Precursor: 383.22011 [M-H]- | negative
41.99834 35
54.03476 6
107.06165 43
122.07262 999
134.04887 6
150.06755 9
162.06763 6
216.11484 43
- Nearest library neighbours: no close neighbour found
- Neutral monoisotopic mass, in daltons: 384.2274
- Formula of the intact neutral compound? C20H28N6O2
- Annotate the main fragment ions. 216.11484 C12H14N3O-, 122.07262 C6H8N3-, 107.06165 C6H7N2-, 41.99834 CNO-
- Marker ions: 41.99834 = cyanate
- What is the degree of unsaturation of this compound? 10
- Which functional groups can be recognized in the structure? amide; piperidine; pyrazole
- Candidate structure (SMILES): CC1Cc2c(C(=O)N3CCC(n4nnc5c4CCCC5)CC3)n[nH]c2C(C)O1
- Which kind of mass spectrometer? Orbitrap ID-X
- CE: NCE 60
